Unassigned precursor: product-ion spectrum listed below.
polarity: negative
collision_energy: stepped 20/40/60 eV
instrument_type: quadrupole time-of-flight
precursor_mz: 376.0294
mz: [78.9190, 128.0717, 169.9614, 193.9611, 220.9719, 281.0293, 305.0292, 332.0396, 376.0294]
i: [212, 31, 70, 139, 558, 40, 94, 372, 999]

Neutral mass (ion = [M-H]-): 376.0294 + 1.0073 = 377.0367 Da.
Allowing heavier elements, C16H16BrN3O3 fits at -2.2 ppm (RDBE 10).
Fragment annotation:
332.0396 C15H15BrN3O-, loss of carbon dioxide (CO2)
305.0292 C14H14BrN2O-, loss of C2HNO2
220.9719 C9H6BrN2-, loss of C7H9NO3
128.0717 C6H10NO2-, loss of C10H5BrN2O
78.9190 Br-, loss of C16H15N3O3; bromide
Annotation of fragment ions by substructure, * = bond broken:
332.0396 *C1CCCN(C(=O)c2cnn(-c3ccc(Br)cc3)c2)C1
220.9719 *c1cnn(-c2ccc(Br)cc2)c1
128.0717 *N1CCCC(C(=O)O)C1
Output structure O=C(O)C1CCCN(C(=O)c2cnn(-c3ccc(Br)cc3)c2)C1, formula C16H16BrN3O3.
